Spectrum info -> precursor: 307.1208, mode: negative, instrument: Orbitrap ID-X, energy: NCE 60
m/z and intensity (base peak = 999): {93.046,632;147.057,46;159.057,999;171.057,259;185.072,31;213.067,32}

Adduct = [M-H]-
Neutral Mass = 308.1273
Fragments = 171.057 C10H7N2O-; 159.057 C9H7N2O-; 93.046 C5H5N2-
Formula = C17H16N4O2
Smiles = O=C(CCCc1nc(=O)c2ccccc2[nH]1)Nc1ccncc1
